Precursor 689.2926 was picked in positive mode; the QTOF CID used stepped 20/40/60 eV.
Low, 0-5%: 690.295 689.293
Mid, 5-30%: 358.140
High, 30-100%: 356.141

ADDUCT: [2M+Na]+
FORMULA: C17H23N3O2S
